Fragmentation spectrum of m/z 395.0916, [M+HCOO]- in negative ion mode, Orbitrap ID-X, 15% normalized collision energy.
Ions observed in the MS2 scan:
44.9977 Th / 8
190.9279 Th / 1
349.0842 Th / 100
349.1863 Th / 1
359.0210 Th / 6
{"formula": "C19H15ClN4O", "rdbe": "14", "groups": "benzene ring, pyridine, pyrazole, aryl chloride", "smiles": "Nc1n[nH]c2cc(-c3ccc(=O)n(Cc4cccc(Cl)c4)c3)ccc12"}
